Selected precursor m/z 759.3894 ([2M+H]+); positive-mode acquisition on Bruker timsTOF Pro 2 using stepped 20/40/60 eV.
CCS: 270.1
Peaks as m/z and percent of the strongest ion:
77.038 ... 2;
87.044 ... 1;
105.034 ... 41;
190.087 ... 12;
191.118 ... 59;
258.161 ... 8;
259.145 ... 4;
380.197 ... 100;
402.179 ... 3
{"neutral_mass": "379.1896", "formula": "C22H25N3O3", "fragments": "380.197 C22H26N3O3+; 191.118 C11H15N2O+; 105.034 C7H5O+", "diagnostic_ions": "105.034 = benzoyl", "smiles": "Cc1cc(NC(=O)CCCNC(=O)c2ccccc2)ccc1N1CCCC1=O"}
